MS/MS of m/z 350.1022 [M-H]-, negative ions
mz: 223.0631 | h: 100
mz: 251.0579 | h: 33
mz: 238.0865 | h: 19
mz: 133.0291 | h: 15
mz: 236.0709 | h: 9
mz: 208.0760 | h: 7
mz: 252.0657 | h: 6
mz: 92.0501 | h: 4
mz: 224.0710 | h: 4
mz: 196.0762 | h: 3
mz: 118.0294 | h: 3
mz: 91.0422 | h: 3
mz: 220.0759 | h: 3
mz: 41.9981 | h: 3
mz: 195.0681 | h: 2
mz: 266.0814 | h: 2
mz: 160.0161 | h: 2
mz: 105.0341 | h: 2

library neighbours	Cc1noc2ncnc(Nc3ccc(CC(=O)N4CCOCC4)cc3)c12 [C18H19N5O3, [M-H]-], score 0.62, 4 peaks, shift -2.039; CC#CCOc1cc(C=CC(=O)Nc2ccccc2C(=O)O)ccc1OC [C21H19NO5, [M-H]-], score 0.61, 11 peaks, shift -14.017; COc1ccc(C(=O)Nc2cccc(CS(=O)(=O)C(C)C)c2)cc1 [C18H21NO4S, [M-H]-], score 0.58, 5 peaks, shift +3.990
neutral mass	351.1107
formula	C20H17NO5
diagnostic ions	41.9981 = cyanate
smiles	C#CCOc1ccc(C=CC(=O)Nc2ccccc2C(=O)O)cc1OC
instrument	Orbitrap ID-X
collision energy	60% (normalized)
